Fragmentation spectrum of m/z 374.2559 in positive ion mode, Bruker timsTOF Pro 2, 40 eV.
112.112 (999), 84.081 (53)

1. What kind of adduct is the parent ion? [M+H]+
2. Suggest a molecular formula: C20H31N5O2
3. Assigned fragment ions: 112.112 C7H14N+, 84.081 C5H10N+
4. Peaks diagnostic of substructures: 84.081 = tetrahydropyridinium (piperidine type)
5. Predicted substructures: amide, tertiary amine, piperidine, morpholine, pyrrolidine, pyrimidine
6. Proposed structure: CCN1CCCCC1C(=O)N1CCOC(c2ccnc(N3CCCC3)n2)C1
